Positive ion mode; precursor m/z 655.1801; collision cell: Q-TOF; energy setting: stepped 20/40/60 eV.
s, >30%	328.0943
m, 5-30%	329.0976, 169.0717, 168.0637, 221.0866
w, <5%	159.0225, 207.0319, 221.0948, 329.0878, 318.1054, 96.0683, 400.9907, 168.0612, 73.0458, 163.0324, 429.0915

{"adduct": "[2M+H]+", "formula": "C14H15F2N3O2S", "fragments": "168.0612 C9H8F2N+", "groups": "aniline nitrogen, sulfonamide, benzene ring, pyrazole, aryl fluoride", "smiles": "Cc1n[nH]c(C)c1S(=O)(=O)N1CCCc2cc(F)c(F)cc21"}
